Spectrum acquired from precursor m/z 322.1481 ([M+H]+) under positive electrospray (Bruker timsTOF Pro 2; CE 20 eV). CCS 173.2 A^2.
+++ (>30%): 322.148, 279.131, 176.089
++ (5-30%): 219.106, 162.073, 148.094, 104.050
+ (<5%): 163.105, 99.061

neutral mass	321.1401
formula	C15H17F2N5O
rdbe	9
smiles	CC1(CC(F)F)CN(C(=O)Cn2nnnc2-c2ccccc2)C1
